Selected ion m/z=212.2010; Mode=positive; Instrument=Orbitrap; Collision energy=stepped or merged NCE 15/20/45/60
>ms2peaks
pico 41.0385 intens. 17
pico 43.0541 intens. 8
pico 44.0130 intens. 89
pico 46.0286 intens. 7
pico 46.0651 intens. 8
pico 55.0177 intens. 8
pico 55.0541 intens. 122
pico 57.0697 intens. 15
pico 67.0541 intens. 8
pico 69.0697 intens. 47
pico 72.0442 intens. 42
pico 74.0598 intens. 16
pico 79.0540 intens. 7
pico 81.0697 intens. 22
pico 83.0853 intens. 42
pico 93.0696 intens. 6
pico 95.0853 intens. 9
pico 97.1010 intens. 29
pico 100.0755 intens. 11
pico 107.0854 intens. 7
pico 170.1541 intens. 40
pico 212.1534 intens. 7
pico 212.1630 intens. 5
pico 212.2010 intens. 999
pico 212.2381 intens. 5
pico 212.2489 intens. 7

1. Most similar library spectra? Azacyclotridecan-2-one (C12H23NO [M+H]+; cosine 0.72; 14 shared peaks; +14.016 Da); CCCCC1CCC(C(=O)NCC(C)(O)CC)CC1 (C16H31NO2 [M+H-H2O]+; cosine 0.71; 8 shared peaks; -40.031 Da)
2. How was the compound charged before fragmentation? [M+H]+
3. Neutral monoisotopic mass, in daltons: 211.1936
4. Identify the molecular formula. C13H25NO
5. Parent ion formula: C13H26NO+
6. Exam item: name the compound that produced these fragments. Ethyl menthane carboxamide
7. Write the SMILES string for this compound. CCNC(=O)C1CC(C)CCC1C(C)C
